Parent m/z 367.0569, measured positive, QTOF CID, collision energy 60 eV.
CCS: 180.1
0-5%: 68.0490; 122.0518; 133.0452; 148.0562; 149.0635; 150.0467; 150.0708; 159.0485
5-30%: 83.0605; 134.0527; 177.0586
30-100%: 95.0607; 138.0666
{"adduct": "[M+H]+", "formula": "C15H16BrFN4O", "smiles": "Cn1nccc1CNC(=O)N1CCc2c(Br)ccc(F)c2C1"}
